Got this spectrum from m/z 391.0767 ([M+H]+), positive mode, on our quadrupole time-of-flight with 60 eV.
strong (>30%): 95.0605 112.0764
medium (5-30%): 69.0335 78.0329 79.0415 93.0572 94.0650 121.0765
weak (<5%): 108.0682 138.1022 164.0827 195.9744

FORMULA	C17H19BrN4O2
GROUPS	amide, aniline nitrogen, pyridine, aryl bromide
SMILES	O=C(NCCNc1ccncc1)C1CCOC1c1cncc(Br)c1
